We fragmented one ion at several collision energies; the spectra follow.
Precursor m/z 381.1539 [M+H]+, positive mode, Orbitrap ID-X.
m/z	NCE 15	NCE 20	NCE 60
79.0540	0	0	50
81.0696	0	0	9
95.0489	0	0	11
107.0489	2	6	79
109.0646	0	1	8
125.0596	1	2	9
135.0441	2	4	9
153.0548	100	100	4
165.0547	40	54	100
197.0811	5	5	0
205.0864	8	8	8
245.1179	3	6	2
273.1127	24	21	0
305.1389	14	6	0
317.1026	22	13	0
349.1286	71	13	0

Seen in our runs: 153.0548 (C8H9O3+) tops the low-energy scan, 165.0547 (C9H9O3+) tops the high-energy scan.
Fragment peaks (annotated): 349.1286 C18H21O7+; 317.1026 C17H17O6+; 305.1389 C17H21O5+; 273.1127 C16H17O4+; 165.0547 C9H9O3+; 153.0548 C8H9O3+; 107.0489 C7H7O+; 95.0489 C6H7O+. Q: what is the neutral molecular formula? C19H24O8. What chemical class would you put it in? Benzoic acids and derivatives. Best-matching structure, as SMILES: c1(C)c(O)cc(C)c(C(=O)OC)c1OC1C(=O)C(C)=C(O)C(O)C1(C)OC. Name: methyl 2-(4,5-dihydroxy-6-methoxy-3,6-dimethyl-2-oxocyclohex-3-en-1-yl)oxy-4-hydroxy-3,6-dimethylbenzoate.
